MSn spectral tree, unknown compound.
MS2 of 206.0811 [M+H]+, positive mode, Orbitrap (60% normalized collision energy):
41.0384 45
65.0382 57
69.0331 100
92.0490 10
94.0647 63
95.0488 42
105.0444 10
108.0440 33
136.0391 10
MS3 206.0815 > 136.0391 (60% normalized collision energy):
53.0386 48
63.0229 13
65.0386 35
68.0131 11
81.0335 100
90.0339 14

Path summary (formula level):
C11H12NO3+ -(C4H6O)-> C7H6NO2+
formula: C11H11NO3
smiles: O=C(O)c1ccc(NC(=O)C2CC2)cc1
